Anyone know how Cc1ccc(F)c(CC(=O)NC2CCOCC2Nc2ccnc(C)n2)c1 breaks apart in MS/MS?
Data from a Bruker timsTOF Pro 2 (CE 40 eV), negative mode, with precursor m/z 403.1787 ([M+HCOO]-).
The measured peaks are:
108.0558(0.10) <C5H6N3->; 123.0624(0.65) <C8H8F->; 134.0725(0.08) <C7H8N3->; 146.0615(0.02) <C9H8NO->; 207.1249(1.00) <C10H15N4O->; 233.1040(0.68) <C11H13N4O2->; 337.1596(0.03); 337.1688(0.04)
